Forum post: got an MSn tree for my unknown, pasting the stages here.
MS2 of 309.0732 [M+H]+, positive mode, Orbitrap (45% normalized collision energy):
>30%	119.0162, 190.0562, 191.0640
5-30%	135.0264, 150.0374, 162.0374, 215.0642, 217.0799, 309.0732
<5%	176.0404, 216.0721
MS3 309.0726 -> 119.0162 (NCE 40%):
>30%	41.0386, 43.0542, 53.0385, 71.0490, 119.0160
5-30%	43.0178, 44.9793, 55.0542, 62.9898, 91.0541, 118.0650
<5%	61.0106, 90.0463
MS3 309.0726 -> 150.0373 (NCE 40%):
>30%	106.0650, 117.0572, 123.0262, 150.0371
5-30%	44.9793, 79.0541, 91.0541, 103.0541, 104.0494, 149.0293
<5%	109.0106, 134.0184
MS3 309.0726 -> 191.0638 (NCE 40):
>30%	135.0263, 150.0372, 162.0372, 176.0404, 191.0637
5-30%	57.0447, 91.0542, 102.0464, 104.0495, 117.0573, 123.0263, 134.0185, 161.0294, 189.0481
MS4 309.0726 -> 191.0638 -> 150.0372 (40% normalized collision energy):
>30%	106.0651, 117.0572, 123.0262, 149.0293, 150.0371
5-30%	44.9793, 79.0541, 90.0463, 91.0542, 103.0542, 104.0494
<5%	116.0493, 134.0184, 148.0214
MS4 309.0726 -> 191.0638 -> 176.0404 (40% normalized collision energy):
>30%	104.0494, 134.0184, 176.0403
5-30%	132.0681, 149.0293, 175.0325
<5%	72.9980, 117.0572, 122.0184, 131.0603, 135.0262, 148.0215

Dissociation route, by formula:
C14H17N2O2S2+ -(C10H10N2S)-> C4H7O2S+
C14H17N2O2S2+ -(C6H9NO2S)-> C8H8NS+
C14H17N2O2S2+ -(C4H6O2S)-> C10H11N2S+ -(C2H3N)-> C8H8NS+
C14H17N2O2S2+ -(C4H6O2S)-> C10H11N2S+ -(CH3)-> C9H8N2S+
Candidate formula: C14H16N2O2S2
What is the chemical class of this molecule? Amines
Please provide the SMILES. CN(c1nc(-c2ccccc2)cs1)C1CCS(=O)(=O)C1
